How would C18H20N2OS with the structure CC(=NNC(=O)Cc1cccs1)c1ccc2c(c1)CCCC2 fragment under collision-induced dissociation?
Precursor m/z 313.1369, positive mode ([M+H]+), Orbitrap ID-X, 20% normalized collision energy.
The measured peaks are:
313.1369; 100 (C18H21N2OS+)
172.1121; 46 (C12H14N+)
140.0164; 5 (C6H6NOS+)
174.1278; 4 (C12H16N+)
189.1386; 2 (C12H17N2+)
